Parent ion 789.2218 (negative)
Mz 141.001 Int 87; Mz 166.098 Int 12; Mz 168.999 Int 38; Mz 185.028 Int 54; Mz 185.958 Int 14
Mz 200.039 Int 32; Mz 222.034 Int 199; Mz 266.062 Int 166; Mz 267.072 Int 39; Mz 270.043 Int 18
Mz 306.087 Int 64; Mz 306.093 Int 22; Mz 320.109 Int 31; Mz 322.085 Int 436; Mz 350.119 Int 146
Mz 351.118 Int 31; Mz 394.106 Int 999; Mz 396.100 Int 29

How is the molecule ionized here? [2M-H]-
Formula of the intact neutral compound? C17H21N3O6S
Precursor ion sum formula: C34H41N6O12S2-
Which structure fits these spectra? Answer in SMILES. CCOc1ccc(S(=O)(=O)Nc2ccn(C3CCOCC3)n2)cc1C(=O)O
Which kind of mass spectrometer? Bruker timsTOF Pro 2
Which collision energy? 20/40/60 eV combined
CCS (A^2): 251.2
